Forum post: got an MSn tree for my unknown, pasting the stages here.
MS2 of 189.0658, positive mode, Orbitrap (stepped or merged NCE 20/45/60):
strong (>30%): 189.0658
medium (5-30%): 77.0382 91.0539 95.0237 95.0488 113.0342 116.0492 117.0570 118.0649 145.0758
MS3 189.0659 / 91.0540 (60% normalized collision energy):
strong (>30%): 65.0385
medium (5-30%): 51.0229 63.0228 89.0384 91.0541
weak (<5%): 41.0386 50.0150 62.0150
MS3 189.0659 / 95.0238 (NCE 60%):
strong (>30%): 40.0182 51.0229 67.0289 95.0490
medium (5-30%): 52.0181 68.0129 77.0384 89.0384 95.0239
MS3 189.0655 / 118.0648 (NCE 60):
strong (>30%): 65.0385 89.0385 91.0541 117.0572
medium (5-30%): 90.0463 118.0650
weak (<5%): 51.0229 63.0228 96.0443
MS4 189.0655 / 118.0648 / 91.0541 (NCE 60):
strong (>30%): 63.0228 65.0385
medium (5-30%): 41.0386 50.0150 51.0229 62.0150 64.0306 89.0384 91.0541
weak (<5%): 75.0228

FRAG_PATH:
C10H9N2O2+, minus C6H6O gives C4H3N2O+
Which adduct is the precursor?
[M+H]+
Suggest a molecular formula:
C10H8N2O2
Compound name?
1-phenyl-1H-imidazole-5-carboxylic acid
Translate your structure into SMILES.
c1(-n2cncc2C(=O)O)ccccc1
